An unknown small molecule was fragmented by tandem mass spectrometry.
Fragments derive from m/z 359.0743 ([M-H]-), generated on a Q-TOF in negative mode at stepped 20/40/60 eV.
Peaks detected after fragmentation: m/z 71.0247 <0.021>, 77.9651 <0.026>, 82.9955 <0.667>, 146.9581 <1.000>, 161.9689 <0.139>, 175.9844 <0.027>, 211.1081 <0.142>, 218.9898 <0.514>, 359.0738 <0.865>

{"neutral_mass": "360.0814", "precursor_ion": "C14H19N2O5S2-", "fragments": "218.9898 C6H7N2O3S2-; 211.1081 C10H15N2O3-; 161.9689 C4H4NO2S2-; 146.9581 C4H3O2S2-; 82.9955 C4H3S-", "formula": "C14H20N2O5S2", "rdbe": "6", "smiles": "O=C(O)CC1(NC(=O)CNS(=O)(=O)c2cccs2)CCCCC1", "name": "2-{1-[2-(thiophene-2-sulfonamido)acetamido]cyclohexyl}acetic acid"}
